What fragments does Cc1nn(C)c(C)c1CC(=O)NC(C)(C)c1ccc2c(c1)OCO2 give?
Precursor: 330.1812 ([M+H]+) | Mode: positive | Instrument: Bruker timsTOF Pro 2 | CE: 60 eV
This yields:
#1 (77.038 2)
#2 (79.054 2)
#3 (82.065 8)
#4 (105.070 7)
#5 (109.076 3)
#6 (123.092 100)
#7 (133.065 2)
#8 (135.045 2)
Collision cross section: 183.8
